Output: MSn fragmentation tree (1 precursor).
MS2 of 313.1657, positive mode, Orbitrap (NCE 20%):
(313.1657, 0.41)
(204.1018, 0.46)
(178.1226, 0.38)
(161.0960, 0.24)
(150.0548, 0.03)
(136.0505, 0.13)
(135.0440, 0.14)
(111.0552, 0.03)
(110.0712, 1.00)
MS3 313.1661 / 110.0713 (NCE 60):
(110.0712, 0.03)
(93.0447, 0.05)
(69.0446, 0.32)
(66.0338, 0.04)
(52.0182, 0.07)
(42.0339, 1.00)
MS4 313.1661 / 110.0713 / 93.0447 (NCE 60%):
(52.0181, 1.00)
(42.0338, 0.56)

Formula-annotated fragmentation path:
C17H21N4O2+, minus C12H13NO2 gives C5H8N3+, minus H3N gives C5H5N2+
{"adduct": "[M+H]+", "formula": "C17H20N4O2", "smiles": "COc1ccc(C2CCCN2C(=O)Nc2ccnc(C)n2)cc1"}
